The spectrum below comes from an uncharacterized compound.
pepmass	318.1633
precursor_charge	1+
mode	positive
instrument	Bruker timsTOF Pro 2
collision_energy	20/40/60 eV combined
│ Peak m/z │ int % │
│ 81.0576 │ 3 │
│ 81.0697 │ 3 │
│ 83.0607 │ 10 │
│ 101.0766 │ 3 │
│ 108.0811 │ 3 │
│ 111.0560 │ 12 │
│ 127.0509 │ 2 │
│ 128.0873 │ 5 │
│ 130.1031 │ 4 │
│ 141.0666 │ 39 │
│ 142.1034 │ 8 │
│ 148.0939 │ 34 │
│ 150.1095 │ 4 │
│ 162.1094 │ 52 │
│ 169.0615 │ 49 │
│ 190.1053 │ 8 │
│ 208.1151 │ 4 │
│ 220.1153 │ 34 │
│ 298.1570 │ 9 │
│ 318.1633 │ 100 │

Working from [M+H]+: M = 318.1633 - 1.0073 = 317.1560 Da.
Only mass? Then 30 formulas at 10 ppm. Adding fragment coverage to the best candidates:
C14H21F2N3O3 +2.9 ppm, 100%
C12H23F4N3S +3.6 ppm, 64%
C8H22F2N7O2P +6.2 ppm, 52%
C9H19F4N7O -8.5 ppm, 47%
Discriminating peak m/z 220.1153: C14H21F2N3O3 explains as C10H16F2NO2+; C12H23F4N3S has no candidate.
The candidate C14H21F2N3O3 wins on explained fragment intensity; error +2.9 ppm, RDBE 5.
Fragment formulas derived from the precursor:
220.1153 C10H16F2NO2+, loss of C4H6N2O
169.0615 C7H9N2O3+, loss of C7H13F2N
162.1094 C8H14F2N+, loss of C6H8N2O3
148.0939 C7H12F2N+, loss of C7H10N2O3
83.0607 C4H7N2+, loss of C10H15F2NO3
Suggested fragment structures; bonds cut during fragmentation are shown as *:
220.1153 *COCC(=O)N1CC(C)C(F)(F)C(C)C1
169.0615 *C(=O)COCc1nc(CC)no1
148.0939 *N1CC(C)C(F)(F)C(C)C1
Everything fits c1(CC)noc(COCC(=O)N2CC(C)C(F)(F)C(C)C2)n1, a C14H21F2N3O3 molecule.
